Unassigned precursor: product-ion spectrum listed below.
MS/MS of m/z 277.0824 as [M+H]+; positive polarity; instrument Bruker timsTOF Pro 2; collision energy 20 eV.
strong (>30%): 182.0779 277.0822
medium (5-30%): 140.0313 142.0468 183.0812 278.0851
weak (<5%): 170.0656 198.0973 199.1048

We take [M+H]+, so the intact neutral weighs 277.0824 - 1.0073 = 276.0751 Da.
10 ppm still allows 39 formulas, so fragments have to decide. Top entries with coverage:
C12H18FO2PS +0.8 ppm, 93%
C11H14F2N2O2S +2.6 ppm, 93%
C9H19F2O3PS -3.4 ppm, 92%
C6H17FN4O3S2 +9.1 ppm, 93%
Peak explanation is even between C11H14F2N2O2S and C12H18FO2PS. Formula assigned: C11H14F2N2O2S (+2.6 ppm, RDBE 5).
MS2 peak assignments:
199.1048 C10H13F2N2+, loss of CH2O2S
182.0779 C10H10F2N+, loss of CH5NO2S
142.0468 C7H6F2N+, loss of C4H9NO2S
140.0313 C7H4F2N+, loss of C4H11NO2S
Fragment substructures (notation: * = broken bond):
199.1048 *NC1CCN(c2c(F)cccc2F)C1
182.0779 *C1CCN(c2c(F)cccc2F)C1
Note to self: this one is C1C(NS(C)(=O)=O)CCN1c1c(F)cccc1F, C11H14F2N2O2S.
